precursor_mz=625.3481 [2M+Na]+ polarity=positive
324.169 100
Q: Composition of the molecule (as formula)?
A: C17H23N3O2
Q: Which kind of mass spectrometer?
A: Bruker timsTOF Pro 2
Q: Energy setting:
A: 40 eV
Q: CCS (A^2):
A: 246.0
